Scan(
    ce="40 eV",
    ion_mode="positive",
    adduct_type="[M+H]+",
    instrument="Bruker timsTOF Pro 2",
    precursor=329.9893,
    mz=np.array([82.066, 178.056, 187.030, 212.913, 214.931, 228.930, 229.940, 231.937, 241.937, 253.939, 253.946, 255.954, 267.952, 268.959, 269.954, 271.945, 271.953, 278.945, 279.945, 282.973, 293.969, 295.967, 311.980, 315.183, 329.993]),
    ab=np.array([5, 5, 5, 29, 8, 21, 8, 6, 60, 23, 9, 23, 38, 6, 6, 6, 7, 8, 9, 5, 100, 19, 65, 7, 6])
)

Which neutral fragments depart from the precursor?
H2O (water) to 311.980, H4O2 (two waters) to 293.969, C3H6O2 (C3H6O2 (methyl acetate or propionic acid)) to 255.954, C4H8O2 (C4H8O2) to 241.937
MolecularFormula:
C11H12BrN3O2S
SMILES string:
OCC1CC(O)CN1c1ncc2scc(Br)c2n1
